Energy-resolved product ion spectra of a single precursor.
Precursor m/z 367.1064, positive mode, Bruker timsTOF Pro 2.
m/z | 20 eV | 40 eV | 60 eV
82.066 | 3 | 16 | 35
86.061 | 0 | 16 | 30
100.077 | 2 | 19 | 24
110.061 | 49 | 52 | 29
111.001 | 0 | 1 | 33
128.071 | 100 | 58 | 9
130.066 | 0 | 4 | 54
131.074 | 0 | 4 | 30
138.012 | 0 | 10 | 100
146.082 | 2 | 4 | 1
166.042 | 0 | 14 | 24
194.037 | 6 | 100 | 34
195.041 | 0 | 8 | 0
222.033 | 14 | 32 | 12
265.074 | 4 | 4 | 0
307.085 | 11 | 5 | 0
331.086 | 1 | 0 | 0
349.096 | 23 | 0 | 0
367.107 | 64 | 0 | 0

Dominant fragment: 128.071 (C6H10NO2+) at low energy, 138.012 (C7H5ClN+) at high energy.
Adduct: [M+H]+
Fragments: 349.096 C17H18ClN2O4+, 307.085 C15H16ClN2O3+, 222.033 C11H9ClNO2+, 194.037 C10H9ClNO+, 166.042 C9H9ClN+, 138.012 C7H5ClN+, 131.074 C9H9N+, 130.066 C9H8N+
Formula: C17H19ClN2O5
Smiles: O=C(O)CC1CN(C(=O)C2CCN(c3ccc(Cl)cc3)C2=O)CCO1
